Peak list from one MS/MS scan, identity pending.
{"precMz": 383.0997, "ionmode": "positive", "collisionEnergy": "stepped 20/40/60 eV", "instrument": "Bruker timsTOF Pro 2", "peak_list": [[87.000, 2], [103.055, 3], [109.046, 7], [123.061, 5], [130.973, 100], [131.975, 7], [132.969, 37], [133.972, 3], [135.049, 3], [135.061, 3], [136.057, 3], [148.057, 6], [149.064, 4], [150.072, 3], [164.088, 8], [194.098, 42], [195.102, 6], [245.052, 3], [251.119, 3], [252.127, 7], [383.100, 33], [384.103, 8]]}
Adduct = [M+H]+
Formula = C18H20ClFN2O2S
Rdbe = 9
Groups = amide, tertiary amine, benzene ring, morpholine, thiophene, aryl fluoride, aryl chloride
Smiles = CN(Cc1ccc(Cl)s1)C(=O)CN1CCOC(c2ccc(F)cc2)C1
